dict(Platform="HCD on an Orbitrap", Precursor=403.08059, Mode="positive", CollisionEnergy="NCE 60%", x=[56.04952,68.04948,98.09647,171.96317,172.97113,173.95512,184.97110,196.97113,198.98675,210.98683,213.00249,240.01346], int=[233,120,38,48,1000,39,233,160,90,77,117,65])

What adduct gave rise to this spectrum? [M+H]+. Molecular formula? C15H23BrN4O2S. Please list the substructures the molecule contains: aniline nitrogen; sulfonamide; pyridine; piperidine; piperazine; aryl bromide. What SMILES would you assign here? c1(N2CCN(S(=O)(=O)N3CCC(C)CC3)CC2)ccc(Br)cn1.
